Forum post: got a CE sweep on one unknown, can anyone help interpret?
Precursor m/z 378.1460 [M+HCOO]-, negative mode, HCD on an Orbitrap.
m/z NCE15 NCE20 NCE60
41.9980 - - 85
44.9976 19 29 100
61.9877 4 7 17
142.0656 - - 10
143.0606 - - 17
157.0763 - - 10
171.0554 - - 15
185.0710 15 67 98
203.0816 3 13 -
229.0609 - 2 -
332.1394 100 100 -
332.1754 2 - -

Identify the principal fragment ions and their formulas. 332.1394 C20H18N3O2-; 185.0710 C11H9N2O-; 171.0554 C10H7N2O-; 143.0606 C9H7N2-; 41.9980 CNO-
What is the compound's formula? C20H19N3O2
SMILES: CC(NC(=O)Cn1cnc(-c2ccccc2)cc1=O)c1ccccc1
